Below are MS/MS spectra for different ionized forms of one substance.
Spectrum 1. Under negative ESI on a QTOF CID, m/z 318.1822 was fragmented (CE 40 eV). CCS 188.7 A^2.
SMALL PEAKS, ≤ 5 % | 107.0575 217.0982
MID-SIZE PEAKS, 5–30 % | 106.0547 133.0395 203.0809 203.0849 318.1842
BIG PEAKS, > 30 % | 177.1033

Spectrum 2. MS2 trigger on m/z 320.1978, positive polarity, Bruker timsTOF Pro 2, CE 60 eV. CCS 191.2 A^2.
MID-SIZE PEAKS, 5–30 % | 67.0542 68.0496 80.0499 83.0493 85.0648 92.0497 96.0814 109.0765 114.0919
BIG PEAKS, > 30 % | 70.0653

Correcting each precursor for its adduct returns 319.1895 from 318.1822 as [M-H]-, 319.1905 from 320.1978 as [M+H]+.
Q: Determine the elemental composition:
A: C17H25N3O3
Q: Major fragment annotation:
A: from the [M-H]- precursor, 217.0982 C12H13N2O2-; 203.0809 C11H11N2O2-; 177.1033 C10H13N2O-; 133.0395 C7H5N2O-; 106.0547 C6H6N2-
Q: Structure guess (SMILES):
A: CC(C)C(=O)Nc1ccc(NC(=O)CNCC2CCCO2)cc1
